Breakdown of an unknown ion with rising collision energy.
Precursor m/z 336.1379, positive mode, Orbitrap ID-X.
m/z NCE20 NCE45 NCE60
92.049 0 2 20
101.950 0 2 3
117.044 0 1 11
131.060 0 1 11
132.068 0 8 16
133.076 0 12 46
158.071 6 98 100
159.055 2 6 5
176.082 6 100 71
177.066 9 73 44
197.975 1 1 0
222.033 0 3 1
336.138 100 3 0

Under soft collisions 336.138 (C16H22N3O3S+) leads; under hard collisions 158.071 (C9H8N3+) leads.
Adduct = [M+H]+
Formula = C16H21N3O3S
Smiles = Cn1cnc2cc(C(=O)NS(=O)(=O)CC3CCCCC3)ccc21
